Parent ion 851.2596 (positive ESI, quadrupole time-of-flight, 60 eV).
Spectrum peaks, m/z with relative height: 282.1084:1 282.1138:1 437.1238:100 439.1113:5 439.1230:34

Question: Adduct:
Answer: [2M+Na]+
Question: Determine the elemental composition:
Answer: C22H23ClN2O4
